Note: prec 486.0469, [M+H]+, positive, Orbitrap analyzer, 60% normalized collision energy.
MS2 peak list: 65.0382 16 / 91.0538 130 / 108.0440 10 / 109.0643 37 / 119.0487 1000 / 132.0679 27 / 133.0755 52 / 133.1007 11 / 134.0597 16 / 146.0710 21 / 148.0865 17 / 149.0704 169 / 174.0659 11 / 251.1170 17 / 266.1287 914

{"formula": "C22H20BrN3O3S", "groups": "amide; sulfonamide; benzene ring; aryl bromide", "smiles": "c1ccc(C(=O)Nc2ccc(C(C)=NNS(=O)(=O)c3ccc(Br)cc3)cc2)c(C)c1"}
